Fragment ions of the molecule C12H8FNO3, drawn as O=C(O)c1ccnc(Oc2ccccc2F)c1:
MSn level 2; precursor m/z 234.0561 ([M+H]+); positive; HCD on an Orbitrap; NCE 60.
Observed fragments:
66.033:100 76.018:8 94.028:7 104.013:8 115.054:8 122.040:8 140.034:29 141.057:11
